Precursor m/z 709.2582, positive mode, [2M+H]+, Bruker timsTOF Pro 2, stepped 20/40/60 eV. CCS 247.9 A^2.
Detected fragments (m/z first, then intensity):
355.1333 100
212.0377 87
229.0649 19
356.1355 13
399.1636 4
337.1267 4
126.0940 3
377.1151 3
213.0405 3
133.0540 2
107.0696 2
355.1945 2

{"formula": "C16H22N2O5S", "fragments": "212.0377 C9H10NO3S+", "smiles": "Cc1ccc(C(=O)NC2CCC(C(=O)O)CC2)cc1NS(C)(=O)=O", "name": "4-(3-methanesulfonamido-4-methylbenzamido)cyclohexane-1-carboxylic acid"}
